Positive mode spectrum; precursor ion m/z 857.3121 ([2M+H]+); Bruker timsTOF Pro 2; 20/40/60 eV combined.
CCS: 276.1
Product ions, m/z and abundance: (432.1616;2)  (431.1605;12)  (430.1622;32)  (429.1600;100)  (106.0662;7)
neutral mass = 428.1518
precursor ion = C42H49N8O8S2+
fragments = 106.0662 C7H8N+
formula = C21H24N4O4S
rdbe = 12
groups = amide, sulfonamide, benzene ring, pyridine
smiles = CCN(CC)S(=O)(=O)c1ccc2nc(O)cc(C(=O)NCCc3ccccn3)c2c1
